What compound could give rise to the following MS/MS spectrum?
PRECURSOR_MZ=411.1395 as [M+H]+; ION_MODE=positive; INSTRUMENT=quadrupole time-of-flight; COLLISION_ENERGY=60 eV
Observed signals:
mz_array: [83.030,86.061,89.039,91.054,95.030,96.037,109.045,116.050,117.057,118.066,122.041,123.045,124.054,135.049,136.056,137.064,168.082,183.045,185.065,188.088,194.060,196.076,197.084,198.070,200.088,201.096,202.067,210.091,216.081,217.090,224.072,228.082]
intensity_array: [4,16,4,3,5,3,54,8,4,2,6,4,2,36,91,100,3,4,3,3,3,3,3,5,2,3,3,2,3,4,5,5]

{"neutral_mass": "410.1312", "precursor_ion": "C19H24FN2O5S+", "fragments": "228.082 C14H11FNO+; 198.070 C13H9FN+; 136.056 C8H7FN+; 122.041 C7H5FN+; 116.050 C8H6N+; 109.045 C7H6F+; 95.030 C6H4F+; 86.061 C4H8NO+", "diagnostic_ions": "109.045 = fluorobenzyl", "formula": "C19H23FN2O5S", "rdbe": "9", "groups": "methoxy; aniline nitrogen; sulfonamide; benzene ring; morpholine; aryl fluoride", "smiles": "COc1ccc(OCCNc2ccc(F)c(S(=O)(=O)N3CCOCC3)c2)cc1", "name": "4-fluoro-N-[2-(4-methoxyphenoxy)ethyl]-3-(morpholine-4-sulfonyl)aniline"}
